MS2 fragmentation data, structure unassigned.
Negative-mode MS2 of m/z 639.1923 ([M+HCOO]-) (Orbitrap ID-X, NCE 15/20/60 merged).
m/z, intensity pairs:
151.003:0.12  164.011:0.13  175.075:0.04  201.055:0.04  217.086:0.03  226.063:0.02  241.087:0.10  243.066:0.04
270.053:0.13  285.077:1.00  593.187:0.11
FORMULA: C28H34O14
SMILES: COc1ccc(C2CC(=O)c3c(O)cc(OC4OC(CO)C(O)C(O)C4OC4OC(C)C(O)C(O)C4O)cc3O2)cc1
NAME: Poncirin
MAIN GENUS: Citrus
